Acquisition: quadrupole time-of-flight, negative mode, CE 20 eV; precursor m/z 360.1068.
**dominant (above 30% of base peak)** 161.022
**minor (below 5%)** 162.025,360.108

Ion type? [M-H]-
Candidate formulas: C12H24ClNO9 (+0.3 ppm), C16H18F3NO5 (+1.0 ppm), C16H25Cl2N3S (-1.5 ppm); 92 CHNOPSFCl formulas within 10 ppm
Composition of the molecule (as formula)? C16H18F3NO5
Annotate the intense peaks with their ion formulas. 161.022 C7H4F3O-
What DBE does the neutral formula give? 7
Any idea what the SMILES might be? O=C(O)CN(C(=O)COc1ccc(C(F)(F)F)cc1)C1CCOCC1
